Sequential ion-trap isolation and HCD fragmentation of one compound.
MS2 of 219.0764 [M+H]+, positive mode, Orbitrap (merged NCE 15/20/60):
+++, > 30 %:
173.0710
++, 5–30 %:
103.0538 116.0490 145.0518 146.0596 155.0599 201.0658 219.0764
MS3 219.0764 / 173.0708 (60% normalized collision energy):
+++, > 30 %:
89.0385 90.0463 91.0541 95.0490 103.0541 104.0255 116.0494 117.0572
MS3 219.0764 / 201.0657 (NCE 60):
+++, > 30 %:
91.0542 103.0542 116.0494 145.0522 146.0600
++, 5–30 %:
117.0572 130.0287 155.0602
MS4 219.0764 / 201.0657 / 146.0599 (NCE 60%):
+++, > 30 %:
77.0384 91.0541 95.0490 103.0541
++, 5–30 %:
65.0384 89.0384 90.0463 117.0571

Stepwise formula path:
C11H11N2O3+, minus CH2O2 gives C10H9N2O+
C11H11N2O3+, minus H2O gives C11H9N2O2+, minus C2HNO gives C9H8NO+
{"formula": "C11H10N2O3", "smiles": "Cc1nn(CC(=O)O)c(=O)c2ccccc12"}
